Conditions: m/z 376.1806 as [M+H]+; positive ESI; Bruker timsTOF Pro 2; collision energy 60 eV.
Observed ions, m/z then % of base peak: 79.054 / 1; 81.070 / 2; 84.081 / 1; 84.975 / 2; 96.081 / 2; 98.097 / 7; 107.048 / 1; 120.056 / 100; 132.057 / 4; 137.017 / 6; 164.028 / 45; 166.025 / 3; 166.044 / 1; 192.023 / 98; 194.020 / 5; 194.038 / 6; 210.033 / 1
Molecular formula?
C18H25N5O2S
Structure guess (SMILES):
CC(C)C(=O)NCC1CCCN(C(=O)c2csc(-c3cnn(C)c3)n2)C1
